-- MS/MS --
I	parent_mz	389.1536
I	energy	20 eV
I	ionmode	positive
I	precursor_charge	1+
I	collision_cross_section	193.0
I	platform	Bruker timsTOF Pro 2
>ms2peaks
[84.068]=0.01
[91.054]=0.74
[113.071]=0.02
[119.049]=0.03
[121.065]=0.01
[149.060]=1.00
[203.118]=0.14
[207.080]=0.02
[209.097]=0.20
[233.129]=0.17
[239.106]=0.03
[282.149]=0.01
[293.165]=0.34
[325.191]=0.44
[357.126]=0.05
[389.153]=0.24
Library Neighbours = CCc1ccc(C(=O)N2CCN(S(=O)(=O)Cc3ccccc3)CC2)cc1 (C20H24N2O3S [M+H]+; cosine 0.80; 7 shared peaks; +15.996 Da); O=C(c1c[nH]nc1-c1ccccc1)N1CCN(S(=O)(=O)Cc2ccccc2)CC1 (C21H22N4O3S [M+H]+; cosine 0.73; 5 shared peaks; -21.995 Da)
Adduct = [M+H]+
Formula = C20H24N2O4S
Fragments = 357.126 C19H21N2O3S+; 233.129 C13H17N2O2+; 203.118 C12H15N2O+; 149.060 C9H9O2+; 119.049 C8H7O+; 91.054 C7H7+
Groups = amide, methoxy, sulfonamide, benzene ring, piperazine
Smiles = O=S(=O)(Cc1ccccc1)N1CCN(C(=O)c2cccc(COC)c2)CC1
